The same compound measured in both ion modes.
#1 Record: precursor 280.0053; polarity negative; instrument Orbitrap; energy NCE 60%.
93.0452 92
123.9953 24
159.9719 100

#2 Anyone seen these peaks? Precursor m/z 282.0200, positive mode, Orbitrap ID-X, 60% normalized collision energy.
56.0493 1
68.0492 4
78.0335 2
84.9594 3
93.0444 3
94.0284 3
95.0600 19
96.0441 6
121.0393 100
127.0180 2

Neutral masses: 281.0126 from 280.0053 as [M-H]-; 281.0127 from 282.0200 as [M+H]+.
Molecular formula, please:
C12H9Cl2N3O
Which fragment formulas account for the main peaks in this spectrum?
from the [M-H]- precursor, 159.9719 C6H4Cl2N-, 123.9953 C6H3ClN-, 93.0452 C5H5N2-
Structure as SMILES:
O=C(Nc1cccnc1)Nc1cc(Cl)ccc1Cl
